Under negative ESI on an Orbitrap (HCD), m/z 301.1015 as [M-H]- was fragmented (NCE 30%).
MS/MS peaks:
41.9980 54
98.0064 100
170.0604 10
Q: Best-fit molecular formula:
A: C16H18N2O2S
Q: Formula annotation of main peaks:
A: 170.0604 C11H8NO-; 98.0064 C4H4NS-; 41.9980 CNO-
Q: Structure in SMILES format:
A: COC1(CNC(=O)Nc2cccs2)Cc2ccccc2C1
